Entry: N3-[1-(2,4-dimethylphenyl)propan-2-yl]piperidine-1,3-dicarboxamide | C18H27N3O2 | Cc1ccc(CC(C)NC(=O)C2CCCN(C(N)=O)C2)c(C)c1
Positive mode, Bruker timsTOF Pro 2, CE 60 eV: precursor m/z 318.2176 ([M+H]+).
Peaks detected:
masses <- c(77.039, 84.081, 91.055, 103.055, 104.062, 105.070, 117.071, 119.086)
heights <- c(4, 15, 21, 4, 4, 5, 7, 100)
annotation <- c("C6H5+", "C5H10N+", "C7H7+", "C8H7+", "C8H8+", "C8H9+", "C9H9+", "C9H11+")
CCS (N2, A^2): 173.1
